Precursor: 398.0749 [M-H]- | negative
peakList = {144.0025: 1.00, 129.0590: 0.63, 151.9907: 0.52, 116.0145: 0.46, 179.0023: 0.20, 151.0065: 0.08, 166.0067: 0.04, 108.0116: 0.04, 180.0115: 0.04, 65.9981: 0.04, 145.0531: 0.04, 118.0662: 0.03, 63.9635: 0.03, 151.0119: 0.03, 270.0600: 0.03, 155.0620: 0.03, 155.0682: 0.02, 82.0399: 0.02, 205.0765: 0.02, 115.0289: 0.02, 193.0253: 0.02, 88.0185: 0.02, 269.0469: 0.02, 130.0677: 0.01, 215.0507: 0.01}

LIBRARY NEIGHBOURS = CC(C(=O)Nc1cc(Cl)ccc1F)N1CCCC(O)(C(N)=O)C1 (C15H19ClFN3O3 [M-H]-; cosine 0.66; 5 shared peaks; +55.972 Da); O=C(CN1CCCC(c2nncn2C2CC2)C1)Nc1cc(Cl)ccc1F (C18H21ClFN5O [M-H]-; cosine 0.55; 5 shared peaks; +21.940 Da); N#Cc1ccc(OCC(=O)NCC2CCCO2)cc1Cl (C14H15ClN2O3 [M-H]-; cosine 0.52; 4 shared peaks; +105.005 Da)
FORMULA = C17H19ClFN3O3S
PRECURSOR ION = C17H18ClFN3O3S-
FRAGMENTS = 179.0023 C8H4ClN2O-; 151.9907 C7H3ClNO-; 151.0065 C7H4ClN2-; 144.0025 C6H4ClFN-; 116.0145 C7H2NO-
RDBE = 9
GROUPS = amide, aniline nitrogen, sulfonamide, benzene ring, aryl fluoride, aryl chloride
SMILES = S(=O)(=O)(c1cc(NCC(=O)Nc2ccc(Cl)cc2F)ccc1C)N(C)C
INSTRUMENT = Bruker timsTOF Pro 2
COLLISION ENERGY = 60 eV
CCS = 194.4
